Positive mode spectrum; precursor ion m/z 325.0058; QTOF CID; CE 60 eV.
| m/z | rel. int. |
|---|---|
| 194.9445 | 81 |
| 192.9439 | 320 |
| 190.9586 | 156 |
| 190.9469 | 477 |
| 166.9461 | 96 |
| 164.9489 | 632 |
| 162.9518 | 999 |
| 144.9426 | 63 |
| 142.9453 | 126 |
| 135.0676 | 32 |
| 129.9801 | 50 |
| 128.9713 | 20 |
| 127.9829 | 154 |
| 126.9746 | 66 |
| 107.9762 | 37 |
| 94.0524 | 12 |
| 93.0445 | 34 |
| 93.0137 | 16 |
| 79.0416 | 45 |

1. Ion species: [M+H]+
2. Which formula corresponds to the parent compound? C13H7Cl2FN4O
3. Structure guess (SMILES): O=C(Nc1nnc2ccccn12)c1cc(F)c(Cl)cc1Cl
